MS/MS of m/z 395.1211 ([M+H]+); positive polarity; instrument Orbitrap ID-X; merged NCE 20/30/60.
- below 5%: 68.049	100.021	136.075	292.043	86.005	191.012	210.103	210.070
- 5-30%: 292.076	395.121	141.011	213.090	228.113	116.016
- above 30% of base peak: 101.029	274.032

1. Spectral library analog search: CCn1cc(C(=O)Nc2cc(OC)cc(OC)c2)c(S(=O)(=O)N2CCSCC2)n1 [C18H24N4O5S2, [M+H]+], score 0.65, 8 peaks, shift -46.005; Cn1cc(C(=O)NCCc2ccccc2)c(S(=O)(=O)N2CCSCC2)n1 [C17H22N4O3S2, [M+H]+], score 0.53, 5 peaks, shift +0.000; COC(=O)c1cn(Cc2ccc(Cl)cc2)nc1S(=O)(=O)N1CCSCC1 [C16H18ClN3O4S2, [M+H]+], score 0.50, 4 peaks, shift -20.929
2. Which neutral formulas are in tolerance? C17H28ClO4PS (+1.0 ppm), C17H22N4O3S2 (+1.2 ppm), C14H26ClF2O6P (+3.7 ppm); 95 CHNOPSFCl formulas within 5 ppm
3. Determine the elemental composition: C17H22N4O3S2
4. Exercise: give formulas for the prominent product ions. 274.032 C9H12N3O3S2+; 228.113 C13H14N3O+; 213.090 C12H11N3O+; 136.075 C8H10NO+; 116.016 C4H6NOS+; 101.029 C4H7NS+; 100.021 C4H6NS+; 68.049 C4H6N+
5. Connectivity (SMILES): Cc1cc(C)cc(NC(=O)c2cn(C)nc2S(=O)(=O)N2CCSCC2)c1
6. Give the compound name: N-(3,5-DIMETHYLPHENYL)-1-METHYL-3-(THIOMORPHOLINE-4-SULFONYL)-1H-PYRAZOLE-4-CARBOXAMIDE
